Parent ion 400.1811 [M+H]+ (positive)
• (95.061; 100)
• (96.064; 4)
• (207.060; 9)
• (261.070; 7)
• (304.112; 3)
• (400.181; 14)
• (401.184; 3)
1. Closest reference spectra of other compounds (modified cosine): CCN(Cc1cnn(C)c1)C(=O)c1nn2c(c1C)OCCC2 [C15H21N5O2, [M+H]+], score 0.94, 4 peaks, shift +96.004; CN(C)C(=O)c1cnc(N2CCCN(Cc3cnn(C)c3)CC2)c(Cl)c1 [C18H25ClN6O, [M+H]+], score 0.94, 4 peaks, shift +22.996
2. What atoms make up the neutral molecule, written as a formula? C20H25N5O2S
3. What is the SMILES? CCN(Cc1cnn(C)c1)C(=O)CCn1cnc2sc3c(c2c1=O)CCCC3
4. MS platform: Bruker timsTOF Pro 2
5. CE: 20/40/60 eV combined
6. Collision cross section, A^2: 198.3
